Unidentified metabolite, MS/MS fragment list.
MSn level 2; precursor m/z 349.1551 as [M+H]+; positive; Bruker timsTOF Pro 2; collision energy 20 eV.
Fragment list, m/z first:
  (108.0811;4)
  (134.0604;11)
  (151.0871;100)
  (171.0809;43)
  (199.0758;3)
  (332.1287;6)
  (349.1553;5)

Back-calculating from [M+H]+, 349.1551 - 1.0073 yields a neutral mass of 348.1478 Da.
Candidates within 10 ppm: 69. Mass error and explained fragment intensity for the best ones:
C21H20N2O3 +1.2 ppm, 100%
C11H18F2N8O3 +2.4 ppm, 100%
C16H21ClN6O +3.7 ppm, 100%
Tied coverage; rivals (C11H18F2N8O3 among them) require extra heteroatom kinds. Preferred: C21H20N2O3, +1.2 ppm, RDBE 13.
Fragment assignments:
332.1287 C21H18NO3+, loss of ammonia (H3N)
171.0809 C12H11O+, loss of C9H10N2O2
151.0871 C8H11N2O+, loss of C13H10O2
134.0604 C8H8NO+, loss of C13H13NO2
108.0811 C7H10N+, loss of C14H11NO3
Suggested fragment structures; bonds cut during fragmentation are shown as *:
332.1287 *C(=O)c1ccc(NC(=O)Cc2cccc3ccc(OC)cc23)cc1C
171.0809 *Cc1cccc2ccc(OC)cc12
151.0871 *Nc1ccc(C(N)=O)c(C)c1
134.0604 *c1ccc(C(N)=O)c(C)c1
So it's COc1ccc2cccc(CC(=O)Nc3ccc(C(N)=O)c(C)c3)c2c1, which fits C21H20N2O3.
